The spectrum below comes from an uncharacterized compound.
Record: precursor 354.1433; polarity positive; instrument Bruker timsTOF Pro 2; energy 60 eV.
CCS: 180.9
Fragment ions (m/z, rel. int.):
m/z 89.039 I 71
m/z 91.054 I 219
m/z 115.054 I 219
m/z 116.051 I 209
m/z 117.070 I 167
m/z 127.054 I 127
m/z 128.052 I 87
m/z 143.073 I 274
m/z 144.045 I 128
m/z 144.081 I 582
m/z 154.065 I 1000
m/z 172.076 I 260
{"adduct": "[M+H]+", "neutral_mass": "353.1351", "precursor_ion": "C17H19F3N3O2+", "fragments": "172.076 C11H10NO+, 154.065 C11H8N+, 144.081 C10H10N+, 143.073 C10H9N+, 115.054 C9H7+", "formula": "C17H18F3N3O2", "rdbe": "9", "groups": "amide, lactam, benzene ring, indole, trifluoromethyl", "smiles": "C1(=O)C(NC(=O)c2cc3ccccc3n2CC)CCN1CC(F)(F)F"}
